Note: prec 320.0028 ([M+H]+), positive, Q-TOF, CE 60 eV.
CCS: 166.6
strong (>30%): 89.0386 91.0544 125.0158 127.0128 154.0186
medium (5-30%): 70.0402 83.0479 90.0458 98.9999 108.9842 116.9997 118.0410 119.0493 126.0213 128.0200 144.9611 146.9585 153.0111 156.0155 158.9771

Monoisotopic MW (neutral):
318.9949
Determine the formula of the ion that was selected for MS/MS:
C11H12Cl2N3O2S+
What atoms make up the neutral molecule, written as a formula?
C11H11Cl2N3O2S
Give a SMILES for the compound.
CS(=O)c1nncn1CCOc1cc(Cl)cc(Cl)c1
